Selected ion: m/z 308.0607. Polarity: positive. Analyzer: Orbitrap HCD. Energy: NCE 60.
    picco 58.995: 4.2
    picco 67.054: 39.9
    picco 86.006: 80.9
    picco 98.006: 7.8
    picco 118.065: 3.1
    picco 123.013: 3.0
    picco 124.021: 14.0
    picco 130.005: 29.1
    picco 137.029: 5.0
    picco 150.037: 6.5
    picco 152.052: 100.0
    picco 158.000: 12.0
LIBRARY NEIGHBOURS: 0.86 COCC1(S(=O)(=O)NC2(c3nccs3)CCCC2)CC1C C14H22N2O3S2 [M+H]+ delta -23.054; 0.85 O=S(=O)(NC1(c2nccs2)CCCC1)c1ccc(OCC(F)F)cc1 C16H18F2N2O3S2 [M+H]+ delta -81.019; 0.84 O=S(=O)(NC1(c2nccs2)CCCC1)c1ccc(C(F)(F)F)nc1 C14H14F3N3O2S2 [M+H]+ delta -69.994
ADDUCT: [M+H]+
CANDIDATE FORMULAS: C16H15Cl2NO (+1.2 ppm), C11H14FNO6S (+2.7 ppm), C14H14ClN3OS (-3.9 ppm); 31 CHNOPSFCl formulas within 5 ppm
FORMULA: C14H14ClN3OS
FRAGMENTS: 152.052 C8H10NS+, 150.037 C8H8NS+, 137.029 C7H7NS+, 124.021 C6H6NS+, 98.006 C4H4NS+, 86.006 C3H4NS+, 67.054 C5H7+
SMILES: O=C(NC1(c2nccs2)CCCC1)c1ncccc1Cl
